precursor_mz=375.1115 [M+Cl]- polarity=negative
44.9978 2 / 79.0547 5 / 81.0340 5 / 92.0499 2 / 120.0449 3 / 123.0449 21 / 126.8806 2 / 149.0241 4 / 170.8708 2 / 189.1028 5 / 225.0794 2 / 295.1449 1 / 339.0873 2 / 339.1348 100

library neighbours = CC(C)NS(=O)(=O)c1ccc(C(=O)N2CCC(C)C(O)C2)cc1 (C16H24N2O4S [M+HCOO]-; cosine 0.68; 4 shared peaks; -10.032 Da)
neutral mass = 340.1423
formula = C19H20N2O4
fragments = 339.1348 C19H19N2O4-; 123.0449 C7H7O2-; 79.0547 C6H7-
neutral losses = ClH (hydrogen chloride) to 339.1348
smiles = Cc1cc(=O)oc(C)c1C(=O)Nc1ccccc1C(=O)N1CCCC1
name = 4,6-dimethyl-2-oxo-N-[2-(1-pyrrolidinylcarbonyl)phenyl]-2H-pyran-5-carboxamide
instrument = Orbitrap ID-X, MSn scans merged into one pseudo-MS2
collision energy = stepped or merged NCE 15/20/40/60
